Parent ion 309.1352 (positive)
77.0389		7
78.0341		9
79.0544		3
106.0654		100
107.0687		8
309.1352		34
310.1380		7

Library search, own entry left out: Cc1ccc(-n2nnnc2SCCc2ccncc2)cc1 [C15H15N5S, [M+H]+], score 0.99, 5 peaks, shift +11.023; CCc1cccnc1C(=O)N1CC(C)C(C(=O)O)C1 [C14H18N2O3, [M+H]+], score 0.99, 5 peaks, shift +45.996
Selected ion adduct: [M+H]+
Formula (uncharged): C17H16N4O2
Title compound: 2-(pyridin-3-yl)ethyl 2-methyl-4-(1H-1,2,4-triazol-1-yl)benzoate
Structure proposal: n1cnn(-c2ccc(C(=O)OCCc3cccnc3)c(C)c2)c1
MS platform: Bruker timsTOF Pro 2
Energy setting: 20/40/60 eV combined
Collision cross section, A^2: 177.3
